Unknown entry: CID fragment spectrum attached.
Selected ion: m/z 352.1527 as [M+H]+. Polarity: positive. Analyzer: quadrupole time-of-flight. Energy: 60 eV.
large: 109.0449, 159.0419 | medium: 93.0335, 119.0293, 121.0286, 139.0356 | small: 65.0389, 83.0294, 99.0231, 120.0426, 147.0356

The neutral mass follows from [M+H]+ as 352.1527 - 1.0073 = 351.1454 Da.
63 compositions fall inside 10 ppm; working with C19H20F3NO2 (+2.3 ppm; RDBE 9).
Product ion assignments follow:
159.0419 C8H6F3+, loss of C11H15NO2
139.0356 C8H5F2+, loss of C11H16FNO2
120.0426 C7H6NO+, loss of C12H15F3O
119.0293 C8H4F+, loss of C11H17F2NO2
109.0449 C7H6F+, loss of C12H15F2NO2
Possible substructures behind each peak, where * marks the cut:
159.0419 *Cc1cccc(C(F)(F)F)c1
120.0426 *NC(=O)c1ccc(*)cc1
The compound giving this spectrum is 4-[(propan-2-yloxy)methyl]-N-{[3-(trifluoromethyl)phenyl]methyl}benzamide, C19H20F3NO2, SMILES CC(C)OCc1ccc(C(=O)NCc2cccc(C(F)(F)F)c2)cc1.
